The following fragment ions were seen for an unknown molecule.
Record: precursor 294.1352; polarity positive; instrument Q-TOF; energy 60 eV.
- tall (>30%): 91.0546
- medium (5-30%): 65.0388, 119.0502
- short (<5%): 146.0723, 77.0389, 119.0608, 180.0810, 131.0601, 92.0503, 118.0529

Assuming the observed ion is [M+H]+, M is 294.1352 - 1.0073 = 293.1279 Da.
Within 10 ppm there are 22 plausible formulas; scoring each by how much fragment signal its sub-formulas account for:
C16H15N5O +0.9 ppm, 100%
C13H16FN5O2 -3.0 ppm, 99%
C14H20N3O2P -4.7 ppm, 99%
Coverage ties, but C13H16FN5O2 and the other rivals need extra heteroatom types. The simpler C16H15N5O is right (+0.9 ppm; RDBE 12).
Interpreting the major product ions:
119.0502 C8H7O+, loss of C8H9N5
91.0546 C7H7+, loss of C9H9N5O
77.0389 C6H5+, loss of C10H11N5O; phenyl
Annotated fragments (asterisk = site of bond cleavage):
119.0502 *C(=O)c1cccc(C)c1
91.0546 *c1cccc(C)c1
77.0389 *c1cccc(*)c1
The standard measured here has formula C16H15N5O and structure Cc1cccc(C(=O)Nc2cccc(-n3cnnn3)c2C)c1.
